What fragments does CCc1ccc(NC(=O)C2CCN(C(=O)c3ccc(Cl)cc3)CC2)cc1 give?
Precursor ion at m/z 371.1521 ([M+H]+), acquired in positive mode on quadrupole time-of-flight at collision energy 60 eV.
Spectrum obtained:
mz_values = [74.0157, 75.0234, 111.0003, 129.0106, 138.9954]
intensity_values = [2, 6, 84, 3, 100]
assignment = ["C6H2+", "C6H3+", "C6H4Cl+", "", "C7H4ClO+"]
CCS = 196.0
